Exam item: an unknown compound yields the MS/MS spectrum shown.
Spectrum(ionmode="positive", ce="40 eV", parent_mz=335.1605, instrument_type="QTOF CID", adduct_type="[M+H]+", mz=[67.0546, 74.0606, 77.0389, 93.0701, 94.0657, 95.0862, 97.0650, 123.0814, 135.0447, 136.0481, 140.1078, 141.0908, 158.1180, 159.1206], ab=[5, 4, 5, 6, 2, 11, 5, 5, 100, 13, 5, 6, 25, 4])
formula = C17H22N2O5
smiles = C1C(NC(=O)NCc2ccc3c(c2)OCO3)CCOC12CCOC2
